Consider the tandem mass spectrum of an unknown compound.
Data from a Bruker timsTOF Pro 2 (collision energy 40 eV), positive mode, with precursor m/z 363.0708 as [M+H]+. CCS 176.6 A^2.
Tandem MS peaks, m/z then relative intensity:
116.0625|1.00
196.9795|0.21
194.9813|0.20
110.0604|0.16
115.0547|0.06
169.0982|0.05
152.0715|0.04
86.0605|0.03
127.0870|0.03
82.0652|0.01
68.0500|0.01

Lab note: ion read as [M+H]+, so M = 363.0708 - 1.0073 = 362.0635 Da.
Allowing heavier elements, C17H19BrN2O2 fits at +1.5 ppm (RDBE 9).
Consistent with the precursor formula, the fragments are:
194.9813 C9H8Br+, loss of C8H12N2O2
169.0982 C8H13N2O2+, loss of C9H7Br
152.0715 C8H10NO2+, loss of C9H10BrN
116.0625 C9H8+, loss of C8H12BrN2O2
115.0547 C9H7+, loss of C8H13BrN2O2
110.0604 C6H8NO+, loss of C11H12BrNO
86.0605 C4H8NO+, loss of C13H12BrNO
The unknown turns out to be N-(4-bromo-2,3-dihydro-1H-inden-1-yl)-3-(3,5-dimethyl-1,2-oxazol-4-yl)propanamide; its formula is C17H19BrN2O2 and its SMILES is Cc1noc(C)c1CCC(=O)NC1CCc2c(Br)cccc21.
